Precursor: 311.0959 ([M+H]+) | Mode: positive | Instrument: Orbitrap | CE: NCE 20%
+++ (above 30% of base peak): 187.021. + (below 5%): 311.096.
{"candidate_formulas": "C12H19FO6S (0.0 ppm), C16H14N4OS (-0.7 ppm), C17H20Cl2O (-1.6 ppm), C11H18O10 (-4.4 ppm); 30 CHNOPSFCl formulas within 5 ppm", "formula": "C16H14N4OS", "precursor_ion": "C16H15N4OS+", "fragments": "187.021 C11H7OS+", "smiles": "O=C(c1ccc(-c2ccsc2)cc1)N1CC(n2nccn2)C1"}
